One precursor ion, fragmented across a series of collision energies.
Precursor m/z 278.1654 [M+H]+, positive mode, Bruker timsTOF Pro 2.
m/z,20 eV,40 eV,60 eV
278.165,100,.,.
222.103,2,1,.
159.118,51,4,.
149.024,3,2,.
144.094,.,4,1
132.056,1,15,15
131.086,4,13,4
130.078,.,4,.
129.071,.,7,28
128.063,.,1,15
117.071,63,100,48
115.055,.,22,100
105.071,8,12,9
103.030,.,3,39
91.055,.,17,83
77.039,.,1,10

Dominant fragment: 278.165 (C18H20N3+) at low energy, 115.055 (C9H7+) at high energy.
Q: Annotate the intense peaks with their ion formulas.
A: 159.118 C12H15+, 132.056 C7H6N3+, 131.086 C10H11+, 129.071 C10H9+, 128.063 C10H8+, 117.071 C9H9+, 115.055 C9H7+, 105.071 C8H9+
Q: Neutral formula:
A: C18H19N3
Q: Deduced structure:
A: C(C)(C)C1c2ccccc2CCN1c1cccc(C#N)n1
